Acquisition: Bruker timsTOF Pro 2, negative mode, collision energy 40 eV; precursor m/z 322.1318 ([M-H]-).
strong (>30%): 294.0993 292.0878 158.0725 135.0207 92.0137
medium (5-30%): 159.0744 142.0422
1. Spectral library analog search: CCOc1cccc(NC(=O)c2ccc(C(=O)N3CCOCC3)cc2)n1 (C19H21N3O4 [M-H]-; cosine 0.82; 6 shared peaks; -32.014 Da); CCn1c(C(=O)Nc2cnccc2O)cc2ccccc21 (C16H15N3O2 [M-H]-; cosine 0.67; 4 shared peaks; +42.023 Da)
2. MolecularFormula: C17H17N5O2
3. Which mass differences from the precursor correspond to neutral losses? C2H4 (ethylene) to 294.0993
4. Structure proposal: CCOc1cccc(NC(=O)c2cncc(-c3cnn(C)c3)c2)n1
5. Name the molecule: N-(6-ethoxypyridin-2-yl)-5-(1-methyl-1H-pyrazol-4-yl)pyridine-3-carboxamide
